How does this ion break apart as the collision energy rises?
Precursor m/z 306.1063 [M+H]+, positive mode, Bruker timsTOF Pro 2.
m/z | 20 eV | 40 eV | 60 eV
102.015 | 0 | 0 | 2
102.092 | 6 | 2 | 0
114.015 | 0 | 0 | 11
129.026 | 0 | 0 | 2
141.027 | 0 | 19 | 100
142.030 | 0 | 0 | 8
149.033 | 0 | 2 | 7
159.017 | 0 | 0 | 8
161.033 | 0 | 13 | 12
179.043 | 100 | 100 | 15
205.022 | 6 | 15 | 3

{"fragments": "205.022 C7H4F3N2O2+; 179.043 C6H6F3N2O+; 161.033 C6H4F3N2+; 114.015 C5H2F2N+", "formula": "C12H14F3N3O3", "smiles": "O=C(NCC1CCOC1)Nc1cc(C(F)(F)F)c[nH]c1=O"}
